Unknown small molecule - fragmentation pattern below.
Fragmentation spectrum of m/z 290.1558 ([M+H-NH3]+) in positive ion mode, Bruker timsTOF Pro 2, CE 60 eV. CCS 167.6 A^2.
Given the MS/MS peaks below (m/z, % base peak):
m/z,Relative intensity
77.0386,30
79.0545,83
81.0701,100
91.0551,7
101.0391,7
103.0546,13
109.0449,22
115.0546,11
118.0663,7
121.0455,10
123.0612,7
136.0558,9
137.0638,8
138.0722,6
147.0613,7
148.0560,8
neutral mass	306.1744
fragments	136.0558 C8H7FN+; 121.0455 C8H6F+; 115.0546 C9H7+; 109.0449 C7H6F+; 103.0546 C8H7+; 81.0701 C6H9+; 79.0545 C6H7+; 77.0386 C6H5+
diagnostic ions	109.0449 = fluorobenzyl; 77.0386 = phenyl
formula	C17H23FN2O2
rdbe	7
smiles	NC1CCCC(C(=O)N2CCOC(c3cccc(F)c3)C2)C1
name	3-[2-(3-fluorophenyl)morpholine-4-carbonyl]cyclohexan-1-amine
